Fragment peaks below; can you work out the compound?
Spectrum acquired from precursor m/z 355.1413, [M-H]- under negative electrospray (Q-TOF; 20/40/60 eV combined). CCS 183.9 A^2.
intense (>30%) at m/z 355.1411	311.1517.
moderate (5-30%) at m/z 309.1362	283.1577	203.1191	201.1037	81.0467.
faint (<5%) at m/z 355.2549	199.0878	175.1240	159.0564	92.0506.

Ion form [M-H]-; neutral M computed as 355.1413 + 1.0073 = 356.1486.
71 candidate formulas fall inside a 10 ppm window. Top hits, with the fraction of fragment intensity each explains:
C18H20N4O4 +0.3 ppm, 100%
C15H21FN4O5 -2.9 ppm, 100%
C12H21N8O3P +3.2 ppm, 100%
Equal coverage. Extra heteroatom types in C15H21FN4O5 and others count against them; C18H20N4O4 stands (+0.3 ppm, RDBE 11).
Product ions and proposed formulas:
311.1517 C17H19N4O2-, loss of carbon dioxide (CO2)
309.1362 C17H17N4O2-, loss of formic acid (or H2O + CO) (CH2O2)
283.1577 C16H19N4O-, loss of C2O3
203.1191 C12H15N2O-, loss of C6H4N2O3
81.0467 C4H5N2-, loss of C14H14N2O4
Substructures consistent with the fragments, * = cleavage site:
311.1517 *C1CCCCN1C(=O)c1cccc(NC(=O)c2cnn(C)c2)c1
309.1362 *C1CCCCN1C(=O)c1cccc(NC(=O)c2cnn(C)c2)c1
203.1191 *Nc1cccc(C(=O)N2CCCCC2*)c1
81.0467 *c1cnn(C)c1
Thus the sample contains 1-[3-(1-methyl-1H-pyrazole-4-amido)benzoyl]piperidine-2-carboxylic acid (C18H20N4O4), drawn as Cn1cc(C(=O)Nc2cccc(C(=O)N3CCCCC3C(=O)O)c2)cn1.
